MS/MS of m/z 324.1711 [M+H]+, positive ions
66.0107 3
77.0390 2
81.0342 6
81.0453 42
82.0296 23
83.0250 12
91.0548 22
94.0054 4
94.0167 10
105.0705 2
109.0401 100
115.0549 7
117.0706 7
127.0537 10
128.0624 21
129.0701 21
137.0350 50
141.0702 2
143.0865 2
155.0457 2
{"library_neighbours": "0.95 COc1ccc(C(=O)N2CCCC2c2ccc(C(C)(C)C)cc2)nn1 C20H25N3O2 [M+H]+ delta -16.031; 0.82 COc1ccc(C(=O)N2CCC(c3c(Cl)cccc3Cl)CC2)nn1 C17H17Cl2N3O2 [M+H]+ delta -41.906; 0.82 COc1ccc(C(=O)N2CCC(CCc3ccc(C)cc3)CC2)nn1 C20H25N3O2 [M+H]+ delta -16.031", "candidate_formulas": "C11H23ClFN7O (+0.5 ppm), C19H21N3O2 (+1.4 ppm), C16H22FN3O3 (-2.2 ppm), C18H26ClNO2 (-4.3 ppm); 28 CHNOPSFCl formulas within 10 ppm", "formula": "C19H21N3O2", "diagnostic_ions": "91.0548 = benzyl/tropylium, 77.0390 = phenyl", "smiles": "C1CCCC12CN(C(=O)c1ccc(OC)nn1)C2c1ccccc1", "instrument": "Bruker timsTOF Pro 2", "collision_energy": "60 eV", "ccs": "177.9"}
